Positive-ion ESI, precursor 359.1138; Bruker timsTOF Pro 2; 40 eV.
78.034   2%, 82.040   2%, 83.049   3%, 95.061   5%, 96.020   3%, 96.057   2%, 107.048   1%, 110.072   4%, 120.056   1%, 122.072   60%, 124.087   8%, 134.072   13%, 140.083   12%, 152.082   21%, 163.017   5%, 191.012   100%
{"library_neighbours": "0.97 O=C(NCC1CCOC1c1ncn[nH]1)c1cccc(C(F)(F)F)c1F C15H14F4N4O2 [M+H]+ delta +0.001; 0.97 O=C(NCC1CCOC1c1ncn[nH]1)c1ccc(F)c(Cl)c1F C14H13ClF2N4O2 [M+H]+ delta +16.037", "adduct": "[M+H]+", "neutral_mass": "358.1053", "formula": "C15H14F4N4O2", "fragments": "163.017 C7H3F4+, 152.082 C7H10N3O+, 124.087 C6H10N3+, 110.072 C5H8N3+, 83.049 C5H7O+", "smiles": "O=C(NCC1CCOC1c1ncn[nH]1)c1ccc(F)c(C(F)(F)F)c1"}
